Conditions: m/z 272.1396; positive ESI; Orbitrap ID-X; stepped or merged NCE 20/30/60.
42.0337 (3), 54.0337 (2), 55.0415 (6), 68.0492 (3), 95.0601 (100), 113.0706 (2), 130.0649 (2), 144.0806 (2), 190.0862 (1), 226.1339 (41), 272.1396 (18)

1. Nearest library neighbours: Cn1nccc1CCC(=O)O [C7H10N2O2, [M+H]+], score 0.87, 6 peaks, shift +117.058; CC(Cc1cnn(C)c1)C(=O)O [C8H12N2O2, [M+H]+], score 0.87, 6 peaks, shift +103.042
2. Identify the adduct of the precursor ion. [M+H]+
3. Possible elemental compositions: C7H19ClFN7O (-0.1 ppm), C15H17N3O2 (+0.9 ppm), C10H20F3N3S (-2.5 ppm), C12H21ClF3N (+3.2 ppm); 9 CHNOPSFCl formulas within 5 ppm
4. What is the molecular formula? C15H17N3O2
5. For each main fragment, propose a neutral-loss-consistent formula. 226.1339 C14H16N3+; 95.0601 C5H7N2+; 55.0415 C3H5N+
6. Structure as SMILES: Cn1ccc(CN2CCC(C(=O)O)c3ccccc32)n1
